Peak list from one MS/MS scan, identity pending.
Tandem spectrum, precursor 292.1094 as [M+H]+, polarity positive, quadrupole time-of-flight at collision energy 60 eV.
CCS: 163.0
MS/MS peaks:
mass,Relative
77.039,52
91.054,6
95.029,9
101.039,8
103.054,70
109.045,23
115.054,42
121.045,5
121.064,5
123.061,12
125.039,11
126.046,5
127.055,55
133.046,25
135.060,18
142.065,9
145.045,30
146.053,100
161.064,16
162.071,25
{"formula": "C14H14FN3O3", "smiles": "Cc1nc(C(=O)N2CC(O)CC2c2cccc(F)c2)no1"}
